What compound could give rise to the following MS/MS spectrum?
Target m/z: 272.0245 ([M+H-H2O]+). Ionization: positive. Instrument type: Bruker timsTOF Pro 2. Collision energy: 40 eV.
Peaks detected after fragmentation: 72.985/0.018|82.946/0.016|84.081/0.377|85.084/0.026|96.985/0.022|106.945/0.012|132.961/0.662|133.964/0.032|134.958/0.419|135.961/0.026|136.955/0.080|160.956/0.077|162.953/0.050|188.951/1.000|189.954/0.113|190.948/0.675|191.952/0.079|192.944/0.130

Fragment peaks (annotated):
188.951 C7H3Cl2O2+; 160.956 C6H3Cl2O+; 132.961 C5H3Cl2+; 84.081 C5H10N+
Molecular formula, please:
C12H13Cl2NO3
Give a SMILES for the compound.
CC(O)C1(NC(=O)c2cc(Cl)cc(Cl)c2O)CC1
